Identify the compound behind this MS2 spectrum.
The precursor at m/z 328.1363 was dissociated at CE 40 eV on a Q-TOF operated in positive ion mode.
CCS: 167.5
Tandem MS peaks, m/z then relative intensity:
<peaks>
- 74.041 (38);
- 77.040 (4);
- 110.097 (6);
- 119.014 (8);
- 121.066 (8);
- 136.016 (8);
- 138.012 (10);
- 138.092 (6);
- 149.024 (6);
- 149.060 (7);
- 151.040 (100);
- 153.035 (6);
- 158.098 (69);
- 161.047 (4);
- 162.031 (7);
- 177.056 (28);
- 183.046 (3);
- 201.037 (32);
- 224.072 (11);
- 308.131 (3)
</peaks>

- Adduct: [M+H]+
- What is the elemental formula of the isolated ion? C16H20F2NO4+
- Label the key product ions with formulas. 224.072 C11H11FNO3+, 201.037 C9H7F2O3+, 162.031 C9H6O3+
- Formula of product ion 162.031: C9H6O3+
- Identify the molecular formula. C16H19F2NO4
- Inferred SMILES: COc1cccc(C(=O)N2CCOC3(CCC3)C2)c1OC(F)F
- Identify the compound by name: 8-[2-(difluoromethoxy)-3-methoxybenzoyl]-5-oxa-8-azaspiro[3.5]nonane
